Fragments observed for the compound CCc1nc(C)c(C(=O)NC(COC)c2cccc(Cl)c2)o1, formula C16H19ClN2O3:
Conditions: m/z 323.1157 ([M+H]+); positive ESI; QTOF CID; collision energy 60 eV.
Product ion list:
77.0389 3 C6H5+
82.0659 3 C5H8N+
91.0548 6 C7H7+
97.0530 100 C5H7NO+
101.0389 9 C8H5+
102.0472 11 C8H6+
103.0537 6 C8H7+
111.0685 16 C6H9NO+
112.0763 45 C6H10NO+
113.0159 3 C6H6Cl+
115.0549 4 C9H7+
125.0157 3 C7H6Cl+
134.0739 4
137.0158 8 C8H6Cl+
140.0269 10 C7H7ClN+
155.0827 6 C7H11N2O2+
Ion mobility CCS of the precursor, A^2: 184.7
